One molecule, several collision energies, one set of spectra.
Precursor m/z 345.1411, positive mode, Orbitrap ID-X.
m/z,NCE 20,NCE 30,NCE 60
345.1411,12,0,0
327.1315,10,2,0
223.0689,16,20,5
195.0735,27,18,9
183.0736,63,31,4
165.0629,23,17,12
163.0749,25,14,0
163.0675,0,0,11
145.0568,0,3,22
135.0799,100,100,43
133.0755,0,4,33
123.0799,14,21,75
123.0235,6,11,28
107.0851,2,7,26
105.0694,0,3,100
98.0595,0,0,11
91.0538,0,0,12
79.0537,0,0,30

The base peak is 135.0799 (C9H11O+) when the collision energy is low and 105.0694 (C8H9+) when it is high.
ADDUCT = [M+H]+
FORMULA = C16H19F3N2O3
SMILES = CCC1=NN(C(=O)COc2cc(C)cc(C)c2)C(O)(C(F)(F)F)C1
NAME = 1-[(3,5-dimethylphenoxy)acetyl]-3-ethyl-5-(trifluoromethyl)-4,5-dihydro-1H-pyrazol-5-ol
